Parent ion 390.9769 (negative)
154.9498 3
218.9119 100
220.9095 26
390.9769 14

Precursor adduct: [M-H]-. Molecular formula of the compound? C16H13BrN2O3S. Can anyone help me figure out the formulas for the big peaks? 218.9119 C6H4BrO2S-. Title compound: 3-bromo-N-(3-methyl-5-phenyl-1,2-oxazol-4-yl)benzene-1-sulfonamide. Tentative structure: c1(NS(=O)(=O)c2cccc(Br)c2)c(C)noc1-c1ccccc1. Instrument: Bruker timsTOF Pro 2. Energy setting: 20 eV. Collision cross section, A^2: 171.2.
